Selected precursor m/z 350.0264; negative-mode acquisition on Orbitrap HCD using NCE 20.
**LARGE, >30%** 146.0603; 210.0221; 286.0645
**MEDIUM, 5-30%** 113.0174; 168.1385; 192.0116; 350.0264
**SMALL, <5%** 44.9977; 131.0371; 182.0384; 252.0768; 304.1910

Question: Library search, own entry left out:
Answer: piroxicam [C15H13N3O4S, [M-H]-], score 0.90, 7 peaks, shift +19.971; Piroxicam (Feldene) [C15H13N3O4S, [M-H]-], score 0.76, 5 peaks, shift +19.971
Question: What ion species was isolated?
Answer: [M-H]-
Question: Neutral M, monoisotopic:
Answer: 351.0347
Question: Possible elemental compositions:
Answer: C20H8F3NS (+2.1 ppm), C14H13N3O4S2 (-3.1 ppm), C11H15Cl2N5O2S (+3.8 ppm), C17H7ClFN5O (+3.9 ppm); 57 CHNOPSFCl formulas within 5 ppm
Question: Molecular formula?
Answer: C14H13N3O4S2
Question: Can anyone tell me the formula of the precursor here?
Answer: C14H12N3O4S2-
Question: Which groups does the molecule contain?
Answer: amide; sulfonamide; benzene ring; thiazole
Question: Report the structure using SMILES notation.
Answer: Cc1cnc(NC(=O)C2=C(O)c3ccccc3S(=O)(=O)N2C)s1
Question: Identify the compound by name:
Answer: meloxicam
